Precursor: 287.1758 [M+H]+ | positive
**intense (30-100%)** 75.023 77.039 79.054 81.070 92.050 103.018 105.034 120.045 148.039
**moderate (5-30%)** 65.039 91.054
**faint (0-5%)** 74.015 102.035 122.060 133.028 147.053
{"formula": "C17H22N2O2", "precursor_ion": "C17H23N2O2+", "fragments": "120.045 C7H6NO+; 105.034 C7H5O+; 103.018 C7H3O+; 92.050 C6H6N+; 81.070 C6H9+; 79.054 C6H7+; 77.039 C6H5+; 75.023 C6H3+", "rdbe": "8", "groups": "amide; benzene ring", "name": "N1-(cyclohex-3-en-1-yl)-N3-propylbenzene-1,3-dicarboxamide", "smiles": "CCCNC(=O)c1cccc(C(=O)NC2CC=CCC2)c1", "instrument": "Bruker timsTOF Pro 2", "collision_energy": "60 eV", "ccs": "179.4"}
